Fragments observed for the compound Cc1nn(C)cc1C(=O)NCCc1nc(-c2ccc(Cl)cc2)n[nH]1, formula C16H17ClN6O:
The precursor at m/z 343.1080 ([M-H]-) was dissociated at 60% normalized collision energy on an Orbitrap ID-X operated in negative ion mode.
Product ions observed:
41.9981	51	CNO-
102.0344	21
149.0032	53
156.0561	83	C9H6N3-
164.0268	34
192.0328	999	C9H7ClN3-
204.0328	67	C10H7ClN3-
